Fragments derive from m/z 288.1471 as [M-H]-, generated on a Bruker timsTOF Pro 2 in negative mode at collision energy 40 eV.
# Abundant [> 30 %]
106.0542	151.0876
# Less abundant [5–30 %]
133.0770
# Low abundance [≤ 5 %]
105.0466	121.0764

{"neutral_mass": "289.1539", "precursor_ion": "C14H18N5O2-", "fragments": "151.0876 C8H11N2O-; 133.0770 C8H9N2-; 121.0764 C7H9N2-; 106.0542 C6H6N2-", "formula": "C14H19N5O2", "rdbe": "8", "groups": "amide; pyrazole", "smiles": "O1CCCC(CNC(=O)c2ccnn2C)C1c1cn[nH]c1", "name": "1-methyl-N-{[(2R,3S)-2-(1H-pyrazol-4-yl)oxan-3-yl]methyl}-1H-pyrazole-5-carboxamide"}
